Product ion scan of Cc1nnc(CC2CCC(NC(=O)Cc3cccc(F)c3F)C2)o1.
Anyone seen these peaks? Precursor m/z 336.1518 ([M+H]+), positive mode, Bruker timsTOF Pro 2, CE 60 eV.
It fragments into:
**Major** 127.0357 [C7H5F2+]
**Moderate** 99.0554 [C4H7N2O+], 67.0543 [C5H7+], 165.1027 [C9H13N2O+], 81.0699 [C6H9+], 101.0198, 79.0542 [C6H7+], 140.1186 [C7H14N3+]
CCS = 174.2
